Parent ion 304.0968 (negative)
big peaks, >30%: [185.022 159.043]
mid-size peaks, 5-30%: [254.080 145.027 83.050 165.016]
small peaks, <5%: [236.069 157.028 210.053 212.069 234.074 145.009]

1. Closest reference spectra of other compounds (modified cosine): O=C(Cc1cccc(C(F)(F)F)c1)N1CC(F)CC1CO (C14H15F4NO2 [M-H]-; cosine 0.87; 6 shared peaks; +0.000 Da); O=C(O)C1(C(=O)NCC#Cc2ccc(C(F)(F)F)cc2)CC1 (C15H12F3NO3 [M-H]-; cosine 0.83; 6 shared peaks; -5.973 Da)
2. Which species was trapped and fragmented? [M-H]-
3. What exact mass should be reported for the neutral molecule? 305.1039
4. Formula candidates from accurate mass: C14H15F4NO2 (+0.6 ppm), C12H20NO6P (+4.1 ppm), C17H14F3NO (+4.4 ppm), C12H15N7OS (-5.9 ppm); 46 CHNOPSFCl formulas within 10 ppm
5. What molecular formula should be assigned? C14H15F4NO2
6. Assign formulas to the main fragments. 254.080 C13H11F3NO-, 236.069 C13H9F3N-, 185.022 C9H4F3O-, 165.016 C9H3F2O-, 159.043 C8H6F3-, 145.027 C7H4F3-, 83.050 C5H7O-
7. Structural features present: amide, alcohol, benzene ring, pyrrolidine, trifluoromethyl
8. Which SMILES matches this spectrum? O=C(Cc1ccc(C(F)(F)F)cc1)N1CC(F)CC1CO
9. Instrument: Bruker timsTOF Pro 2
10. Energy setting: 40 eV
11. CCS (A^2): 165.9
